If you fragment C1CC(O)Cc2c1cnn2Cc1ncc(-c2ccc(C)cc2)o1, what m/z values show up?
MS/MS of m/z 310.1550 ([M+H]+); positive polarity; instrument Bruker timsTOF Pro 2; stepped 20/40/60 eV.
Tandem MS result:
{"mass_to_charge": [91.0543,115.0545,117.0701,119.0495,172.0764,310.1551],
 "intensity": [0.21,0.24,1.00,0.13,0.92,0.06]}
Ion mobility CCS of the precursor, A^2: 180.1
